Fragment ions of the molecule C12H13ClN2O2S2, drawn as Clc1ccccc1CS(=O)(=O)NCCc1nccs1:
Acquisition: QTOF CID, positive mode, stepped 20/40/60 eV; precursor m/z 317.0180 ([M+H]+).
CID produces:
89.039:11[C7H5+] 99.000:5 100.022:14[C4H6NS+] 125.016:100[C7H6Cl+] 154.042:5 224.031:4 317.019:9[C12H14ClN2O2S2+]
